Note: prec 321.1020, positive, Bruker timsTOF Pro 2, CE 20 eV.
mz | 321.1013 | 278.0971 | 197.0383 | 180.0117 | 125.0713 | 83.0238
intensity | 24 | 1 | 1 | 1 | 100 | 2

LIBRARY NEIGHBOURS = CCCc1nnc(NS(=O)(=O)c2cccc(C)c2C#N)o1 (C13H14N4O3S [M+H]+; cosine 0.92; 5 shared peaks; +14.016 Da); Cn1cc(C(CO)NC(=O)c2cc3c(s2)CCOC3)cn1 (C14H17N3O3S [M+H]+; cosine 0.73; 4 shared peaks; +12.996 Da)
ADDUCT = [M+H]+
NEUTRAL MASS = 320.0943
FORMULA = C14H16N4O3S
FRAGMENTS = 125.0713 C6H9N2O+
SMILES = Cc1cccc(S(=O)(=O)Nc2nnc(CC(C)C)o2)c1C#N
